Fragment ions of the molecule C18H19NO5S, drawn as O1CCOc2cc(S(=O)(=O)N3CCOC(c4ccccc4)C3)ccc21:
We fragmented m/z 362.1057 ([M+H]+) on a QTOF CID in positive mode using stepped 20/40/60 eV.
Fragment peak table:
M/Z | RelativeIntensity
--- | ---
77.0393 | 14
91.0548 | 28
105.0704 | 19
107.0132 | 91
115.0547 | 18
117.0636 | 38
129.0700 | 23
130.0661 | 30
132.0812 | 89
135.0444 | 99
146.0968 | 74
151.0393 | 16
163.0995 | 100
199.0064 | 38
362.1062 | 80
Ion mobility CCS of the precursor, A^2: 183.1
